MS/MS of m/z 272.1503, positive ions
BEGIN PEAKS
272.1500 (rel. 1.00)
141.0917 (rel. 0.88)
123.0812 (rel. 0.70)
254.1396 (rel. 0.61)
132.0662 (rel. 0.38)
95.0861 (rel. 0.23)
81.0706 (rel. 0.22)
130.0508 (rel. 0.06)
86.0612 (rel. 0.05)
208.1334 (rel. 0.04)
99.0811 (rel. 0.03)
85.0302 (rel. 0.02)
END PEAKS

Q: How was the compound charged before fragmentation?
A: [M+H]+
Q: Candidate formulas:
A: C14H25NS2 (+0.7 ppm), C13H21NO5 (+3.9 ppm), C11H23F2NO2S (+4.7 ppm); 14 CHNOPSFCl formulas within 10 ppm
Q: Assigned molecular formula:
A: C13H21NO5
Q: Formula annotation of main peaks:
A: 254.1396 C13H20NO4+; 141.0917 C8H13O2+; 123.0812 C8H11O+
Q: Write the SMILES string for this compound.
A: O1CCN(C(=O)CCC2CCC(C)O2)CC1C(=O)O
Q: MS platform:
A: Bruker timsTOF Pro 2
Q: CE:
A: 20 eV
